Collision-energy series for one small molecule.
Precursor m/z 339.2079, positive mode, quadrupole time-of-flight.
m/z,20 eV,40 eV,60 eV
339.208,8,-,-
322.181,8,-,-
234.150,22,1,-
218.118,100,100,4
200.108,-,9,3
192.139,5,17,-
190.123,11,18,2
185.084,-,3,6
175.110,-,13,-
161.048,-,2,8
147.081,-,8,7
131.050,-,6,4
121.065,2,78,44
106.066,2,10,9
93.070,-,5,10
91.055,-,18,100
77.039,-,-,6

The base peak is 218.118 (C13H16NO2+) when the collision energy is low and 91.055 (C7H7+) when it is high.
Adduct	[M+H]+
Fragments	234.150 C14H20NO2+, 218.118 C13H16NO2+, 192.139 C12H18NO+, 190.123 C12H16NO+, 121.065 C8H9O+, 93.070 C7H9+, 91.055 C7H7+
Formula	C21H26N2O2
Smiles	COc1ccccc1CC1CCCN1C(=O)CC(N)c1ccccc1
